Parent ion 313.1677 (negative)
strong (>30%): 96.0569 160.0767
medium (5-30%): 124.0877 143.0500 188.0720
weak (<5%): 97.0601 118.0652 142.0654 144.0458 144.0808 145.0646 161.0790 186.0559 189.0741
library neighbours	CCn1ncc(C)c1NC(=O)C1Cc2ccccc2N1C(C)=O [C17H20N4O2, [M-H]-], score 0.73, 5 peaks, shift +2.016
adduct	[M-H]-
formula	C17H22N4O2
fragments	188.0720 C11H10NO2-, 160.0767 C10H10NO-, 144.0808 C10H10N-, 143.0500 C10H7O-, 124.0877 C6H10N3-, 96.0569 C4H6N3-
smiles	CCn1ncc(C)c1NC(=O)NC1c2ccccc2CCC1O
instrument	Bruker timsTOF Pro 2
collision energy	40 eV
ccs	178.2
